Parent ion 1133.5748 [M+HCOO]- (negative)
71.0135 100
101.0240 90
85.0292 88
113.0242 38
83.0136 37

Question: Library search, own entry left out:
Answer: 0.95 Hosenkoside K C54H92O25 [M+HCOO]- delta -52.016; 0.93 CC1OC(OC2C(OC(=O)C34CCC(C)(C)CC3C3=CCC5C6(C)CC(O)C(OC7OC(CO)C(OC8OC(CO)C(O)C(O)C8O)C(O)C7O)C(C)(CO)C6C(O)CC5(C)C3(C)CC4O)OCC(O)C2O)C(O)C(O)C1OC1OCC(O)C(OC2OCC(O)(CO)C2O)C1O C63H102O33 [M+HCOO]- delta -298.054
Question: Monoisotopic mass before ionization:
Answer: 1088.5767
Question: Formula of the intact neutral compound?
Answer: C54H88O22
Question: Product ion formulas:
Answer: 113.0242 C5H5O3-, 101.0240 C4H5O3-, 85.0292 C4H5O2-, 83.0136 C4H3O2-, 71.0135 C3H3O2-
Question: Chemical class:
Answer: Prenol lipids / Terpene glycosides
Question: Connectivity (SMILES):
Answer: CC12CC(O)C34CCC(C)(C)CC3C1(C=CC1C3(C)CCC(OC5OC(CO)C(O)C(OC6OC(CO)C(OC7OC(C)C(O)C(O)C7O)C(O)C6O)C5OC5OC(C)C(O)C(O)C5O)C(C)(CO)C3CCC12C)OC4
Question: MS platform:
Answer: Orbitrap ID-X
Question: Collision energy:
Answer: merged NCE 15/20/60
